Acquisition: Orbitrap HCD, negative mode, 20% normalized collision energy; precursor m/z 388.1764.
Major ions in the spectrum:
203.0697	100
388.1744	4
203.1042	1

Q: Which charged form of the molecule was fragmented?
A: [M-H]-
Q: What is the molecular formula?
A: C21H27NO6
Q: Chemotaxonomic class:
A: Organic acids and derivatives > Carboxylic acids and derivatives
Q: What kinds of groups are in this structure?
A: carboxylic acid, amide, benzene ring
Q: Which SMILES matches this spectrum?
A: CCc1cc(=O)oc2c(C)c(OC(C)C(=O)NC(CC(C)C)C(=O)O)ccc12
Q: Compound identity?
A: EiM07-16861
